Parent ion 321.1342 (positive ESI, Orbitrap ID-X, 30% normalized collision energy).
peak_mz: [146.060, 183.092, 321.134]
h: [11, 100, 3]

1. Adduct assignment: [M+H]+
2. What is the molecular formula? C18H16N4O2
3. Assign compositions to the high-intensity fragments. 183.092 C12H11N2+, 146.060 C9H8NO+
4. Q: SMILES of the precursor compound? c1cccc2nc(N3CC(Oc4ccnc(C(N)=O)c4)C3)ccc12
